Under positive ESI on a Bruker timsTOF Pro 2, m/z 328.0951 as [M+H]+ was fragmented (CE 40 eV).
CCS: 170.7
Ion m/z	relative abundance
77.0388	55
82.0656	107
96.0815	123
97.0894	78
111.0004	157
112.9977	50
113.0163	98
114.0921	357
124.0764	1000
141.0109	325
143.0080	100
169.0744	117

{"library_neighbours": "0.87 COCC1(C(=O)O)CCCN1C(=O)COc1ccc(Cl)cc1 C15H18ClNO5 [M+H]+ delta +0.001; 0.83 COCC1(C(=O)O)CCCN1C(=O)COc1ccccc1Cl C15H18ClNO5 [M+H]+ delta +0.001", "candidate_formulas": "C8H17F4N3O4S (+0.7 ppm), C15H18ClNO5 (+1.4 ppm), C9H18F5N3S2 (+4.9 ppm), C14H19ClN3O2P (-7.7 ppm); 68 CHNOPSFCl formulas within 10 ppm", "formula": "C15H18ClNO5", "precursor_ion": "C15H19ClNO5+", "diagnostic_ions": "77.0388 = phenyl", "smiles": "COCC1(C(=O)O)CCCN1C(=O)COc1cccc(Cl)c1", "name": "1-[2-(3-chlorophenoxy)acetyl]-2-(methoxymethyl)pyrrolidine-2-carboxylic acid"}
